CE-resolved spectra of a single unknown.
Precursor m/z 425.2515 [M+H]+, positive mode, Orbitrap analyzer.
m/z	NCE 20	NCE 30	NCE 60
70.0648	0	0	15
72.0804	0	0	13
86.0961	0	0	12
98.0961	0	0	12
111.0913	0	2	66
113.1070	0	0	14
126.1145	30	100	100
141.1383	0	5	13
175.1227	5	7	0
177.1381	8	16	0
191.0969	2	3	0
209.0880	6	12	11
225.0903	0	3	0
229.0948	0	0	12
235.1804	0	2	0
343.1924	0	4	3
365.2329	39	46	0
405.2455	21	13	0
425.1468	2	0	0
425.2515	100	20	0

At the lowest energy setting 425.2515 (C22H32F3N4O+) is the base peak; at the highest, 126.1145 (C7H14N2+) is.
Annotate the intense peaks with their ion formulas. 405.2455 C22H31F2N4O+, 365.2329 C22H29N4O+, 229.0948 C11H12F3N2+, 209.0880 C11H11F2N2+, 177.1381 C11H17N2+, 141.1383 C8H17N2+, 126.1145 C7H14N2+, 113.1070 C6H13N2+. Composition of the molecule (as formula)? C22H31F3N4O. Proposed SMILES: CC(C)N1CCN(CC#CCOC2CCN(c3ccc(C(F)(F)F)nc3)CC2)CC1.
